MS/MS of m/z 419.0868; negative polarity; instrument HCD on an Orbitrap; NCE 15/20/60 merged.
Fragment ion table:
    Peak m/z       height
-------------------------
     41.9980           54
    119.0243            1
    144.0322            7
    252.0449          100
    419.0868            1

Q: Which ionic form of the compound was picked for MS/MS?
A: [M-H]-
Q: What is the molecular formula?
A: C18H20N4O4S2
Q: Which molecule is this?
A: 5-[4-(DIMETHYLSULFAMOYL)PHENYL]-N-[1-(THIOPHEN-2-YL)PROPYL]-1,3,4-OXADIAZOLE-2-CARBOXAMIDE
Q: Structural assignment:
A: c1ccc(C(CC)NC(=O)c2nnc(-c3ccc(S(=O)(=O)N(C)C)cc3)o2)s1
